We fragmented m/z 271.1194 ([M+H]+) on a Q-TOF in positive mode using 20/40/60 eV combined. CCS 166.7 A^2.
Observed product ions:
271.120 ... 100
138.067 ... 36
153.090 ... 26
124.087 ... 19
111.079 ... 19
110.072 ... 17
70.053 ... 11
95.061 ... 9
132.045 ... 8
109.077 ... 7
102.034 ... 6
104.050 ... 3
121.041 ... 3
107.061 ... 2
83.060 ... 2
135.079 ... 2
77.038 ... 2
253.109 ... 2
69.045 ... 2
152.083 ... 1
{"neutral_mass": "270.1117", "formula": "C14H14N4O2", "smiles": "Cc1n[nH]c(C)c1NC(=O)COc1ccccc1C#N", "name": "2-(2-cyanophenoxy)-N-(3,5-dimethyl-1H-pyrazol-4-yl)acetamide"}
